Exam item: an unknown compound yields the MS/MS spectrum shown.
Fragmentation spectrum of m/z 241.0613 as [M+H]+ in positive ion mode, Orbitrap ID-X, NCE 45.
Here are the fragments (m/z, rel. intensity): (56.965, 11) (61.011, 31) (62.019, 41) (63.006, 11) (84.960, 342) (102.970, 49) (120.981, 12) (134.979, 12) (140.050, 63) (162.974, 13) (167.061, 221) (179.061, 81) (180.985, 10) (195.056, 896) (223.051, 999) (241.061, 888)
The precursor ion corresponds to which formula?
C13H9N2O3+
Can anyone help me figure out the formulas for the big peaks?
223.051 C13H7N2O2+; 195.056 C12H7N2O+; 179.061 C12H7N2+; 167.061 C11H7N2+
What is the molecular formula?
C13H8N2O3
What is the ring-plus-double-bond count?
11
Which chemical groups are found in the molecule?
carboxylic acid; benzene ring; pyridine
Q: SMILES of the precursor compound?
O=C(O)c1c[nH]c2c(ccc3cccnc32)c1=O
Title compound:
1,4-DPCA
